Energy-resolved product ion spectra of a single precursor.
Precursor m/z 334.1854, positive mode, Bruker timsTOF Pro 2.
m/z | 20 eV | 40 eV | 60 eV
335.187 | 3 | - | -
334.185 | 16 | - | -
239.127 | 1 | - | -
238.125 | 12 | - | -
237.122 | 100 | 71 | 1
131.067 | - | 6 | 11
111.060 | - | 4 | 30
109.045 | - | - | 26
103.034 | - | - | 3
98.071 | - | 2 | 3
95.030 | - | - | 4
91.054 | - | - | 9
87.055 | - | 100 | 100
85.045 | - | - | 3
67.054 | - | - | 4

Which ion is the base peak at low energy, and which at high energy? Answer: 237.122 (C10H16F3N2O+) and 87.055 (C3H7N2O+), respectively.
{"adduct": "[M+H]+", "formula": "C14H22F3N5O", "smiles": "C(Cn1cnnc1CC)NC(=O)NC1CCCC(C(F)(F)F)C1"}
